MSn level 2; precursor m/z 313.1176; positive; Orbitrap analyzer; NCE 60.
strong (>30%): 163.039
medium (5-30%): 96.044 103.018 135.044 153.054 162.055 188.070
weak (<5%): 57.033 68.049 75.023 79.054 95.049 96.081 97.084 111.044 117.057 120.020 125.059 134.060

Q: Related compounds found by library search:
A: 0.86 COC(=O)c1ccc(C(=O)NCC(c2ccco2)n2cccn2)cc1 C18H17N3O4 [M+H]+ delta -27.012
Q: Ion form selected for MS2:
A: [M+H]+
Q: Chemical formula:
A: C17H16N2O4
Q: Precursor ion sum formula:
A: C17H17N2O4+
Q: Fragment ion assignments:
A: 163.039 C9H7O3+; 162.055 C9H8NO2+; 135.044 C8H7O2+
Q: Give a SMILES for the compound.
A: COC(=O)c1ccc(C(=O)N2CC(Oc3cccnc3)C2)cc1
